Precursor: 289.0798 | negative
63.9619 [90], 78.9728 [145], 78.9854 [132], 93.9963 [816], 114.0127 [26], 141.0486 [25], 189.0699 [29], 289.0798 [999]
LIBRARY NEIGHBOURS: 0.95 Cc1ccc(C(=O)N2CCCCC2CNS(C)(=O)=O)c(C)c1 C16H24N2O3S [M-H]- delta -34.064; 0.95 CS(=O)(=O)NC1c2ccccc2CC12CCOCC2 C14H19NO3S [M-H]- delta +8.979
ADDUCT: [M-H]-
FORMULA: C10H18N4O2S2
RDBE: 4
SMILES: N1(c2nc(C)ns2)CCCCC1CNS(C)(=O)=O
INSTRUMENT: Orbitrap ID-X
COLLISION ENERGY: merged NCE 20/45/60
